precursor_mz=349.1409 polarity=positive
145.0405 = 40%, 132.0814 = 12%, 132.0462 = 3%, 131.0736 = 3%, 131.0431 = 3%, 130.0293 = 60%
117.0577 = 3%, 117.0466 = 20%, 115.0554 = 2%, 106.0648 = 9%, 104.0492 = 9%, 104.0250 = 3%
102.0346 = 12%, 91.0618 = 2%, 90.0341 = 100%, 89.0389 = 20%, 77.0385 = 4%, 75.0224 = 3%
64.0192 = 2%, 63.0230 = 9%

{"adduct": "[M+H]+", "formula": "C18H16N6O2", "smiles": "O=C(NC1CCN(c2ccccc2)C1=O)c1ccc(-c2nnn[nH]2)cc1", "instrument": "Bruker timsTOF Pro 2", "collision_energy": "60 eV", "ccs": "189.8"}
